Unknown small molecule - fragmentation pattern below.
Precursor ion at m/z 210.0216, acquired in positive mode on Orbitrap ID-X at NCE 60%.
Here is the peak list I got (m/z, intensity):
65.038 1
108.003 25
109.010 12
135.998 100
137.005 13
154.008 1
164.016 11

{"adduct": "[M+H]+", "formula": "C9H7NO3S", "smiles": "s1c2ccccc2c(=O)n1CC(=O)O"}
